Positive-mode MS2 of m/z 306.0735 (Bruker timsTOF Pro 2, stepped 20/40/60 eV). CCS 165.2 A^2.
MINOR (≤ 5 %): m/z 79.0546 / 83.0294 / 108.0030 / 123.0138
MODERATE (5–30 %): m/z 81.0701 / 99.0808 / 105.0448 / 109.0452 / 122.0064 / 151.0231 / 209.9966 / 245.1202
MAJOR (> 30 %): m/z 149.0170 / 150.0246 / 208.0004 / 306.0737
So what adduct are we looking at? [M+H]+. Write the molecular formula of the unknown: C14H15N3OS2. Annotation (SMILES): CC1CC(Sc2nnc3sc4ccccc4n23)CCO1.
